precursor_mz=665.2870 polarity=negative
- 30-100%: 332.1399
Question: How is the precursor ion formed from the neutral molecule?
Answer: [2M-H]-
Question: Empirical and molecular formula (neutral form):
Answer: C20H19N3O2
Question: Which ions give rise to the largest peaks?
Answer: 332.1399 C20H18N3O2-
Question: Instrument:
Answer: Bruker timsTOF Pro 2
Question: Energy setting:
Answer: 20 eV
Question: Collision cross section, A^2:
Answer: 240.9
